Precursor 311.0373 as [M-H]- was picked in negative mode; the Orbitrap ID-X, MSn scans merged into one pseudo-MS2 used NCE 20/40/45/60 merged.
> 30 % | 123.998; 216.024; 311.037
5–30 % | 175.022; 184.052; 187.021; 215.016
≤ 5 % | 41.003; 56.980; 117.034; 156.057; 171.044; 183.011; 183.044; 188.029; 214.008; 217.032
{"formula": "C17H12O4S", "name": "4-[(4-hydroxyphenyl)sulfanyl]phenyl 2-furoate", "smiles": "O=C(Oc1ccc(Sc2ccc(O)cc2)cc1)c1ccco1"}
